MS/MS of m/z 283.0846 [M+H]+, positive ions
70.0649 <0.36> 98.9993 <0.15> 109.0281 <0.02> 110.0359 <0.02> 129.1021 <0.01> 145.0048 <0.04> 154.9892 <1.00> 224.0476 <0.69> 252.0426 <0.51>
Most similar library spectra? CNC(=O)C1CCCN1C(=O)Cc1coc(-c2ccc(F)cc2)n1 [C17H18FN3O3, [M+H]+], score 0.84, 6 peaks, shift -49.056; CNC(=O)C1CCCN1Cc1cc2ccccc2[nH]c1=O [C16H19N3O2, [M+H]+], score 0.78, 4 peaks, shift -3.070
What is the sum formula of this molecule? C13H15ClN2O3
What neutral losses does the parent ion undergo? CH5N (methylamine) to 252.0426
Groups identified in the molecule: amide; phenol; benzene ring; pyrrolidine; aryl chloride
Inferred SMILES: CNC(=O)C1CCCN1C(=O)c1ccc(O)c(Cl)c1
Substance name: 1-(3-chloro-4-hydroxybenzoyl)-N-methylpyrrolidine-2-carboxamide
MS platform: Orbitrap ID-X
Which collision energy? NCE 15/20/60 merged
